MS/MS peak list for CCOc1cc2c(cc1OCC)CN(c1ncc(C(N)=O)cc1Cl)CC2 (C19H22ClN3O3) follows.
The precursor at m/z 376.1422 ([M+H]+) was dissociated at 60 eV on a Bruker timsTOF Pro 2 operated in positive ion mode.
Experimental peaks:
abundant, above 30% of base peak: 91.055 103.055 121.065 131.050 137.060 147.045 148.052 184.028
less abundant, 5-30%: 77.039 105.070 111.995 119.049 127.006 139.006 149.060 155.001 167.001 172.028 196.028
Collision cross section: 194.8
